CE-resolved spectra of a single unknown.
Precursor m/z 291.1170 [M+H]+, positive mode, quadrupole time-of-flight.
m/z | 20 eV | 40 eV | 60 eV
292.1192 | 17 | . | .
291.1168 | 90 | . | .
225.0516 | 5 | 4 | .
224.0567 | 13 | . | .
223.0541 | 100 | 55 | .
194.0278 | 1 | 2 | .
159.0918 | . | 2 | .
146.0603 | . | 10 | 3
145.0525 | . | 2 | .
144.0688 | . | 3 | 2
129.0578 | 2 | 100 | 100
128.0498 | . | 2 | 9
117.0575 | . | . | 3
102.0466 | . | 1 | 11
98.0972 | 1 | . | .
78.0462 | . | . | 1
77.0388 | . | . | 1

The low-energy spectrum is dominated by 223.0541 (C10H11N2O2S+), the high-energy spectrum by 129.0578 (C9H7N+).
1. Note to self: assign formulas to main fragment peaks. 223.0541 C10H11N2O2S+; 129.0578 C9H7N+
2. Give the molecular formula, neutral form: C15H18N2O2S
3. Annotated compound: N-(1-cyclopropylethyl)-N-methylisoquinoline-8-sulfonamide
4. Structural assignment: CC(C1CC1)N(C)S(=O)(=O)c1cccc2ccncc12
